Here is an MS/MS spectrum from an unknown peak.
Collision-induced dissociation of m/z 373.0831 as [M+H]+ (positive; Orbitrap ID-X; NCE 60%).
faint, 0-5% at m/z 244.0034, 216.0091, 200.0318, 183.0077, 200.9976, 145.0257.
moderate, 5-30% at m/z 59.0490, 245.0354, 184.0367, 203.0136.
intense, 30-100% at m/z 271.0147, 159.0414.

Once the [M+H]+ adduct is accounted for, M = 373.0831 - 1.0073 = 372.0758 Da.
Elemental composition C16H15F3N2O3S (+0.7 ppm, RDBE 9), picked from 86 formulas within 5 ppm.
Interpretation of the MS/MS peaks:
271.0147 C11H6F3N2OS+, loss of C5H10O2
245.0354 C10H8F3N2S+, loss of C6H8O3
59.0490 C3H7O+, loss of C13H9F3N2O2S
The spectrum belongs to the C16H15F3N2O3S compound CCC(C(=O)Nc1nc(-c2c(F)cc(F)cc2F)c(C)s1)C(=O)OC.
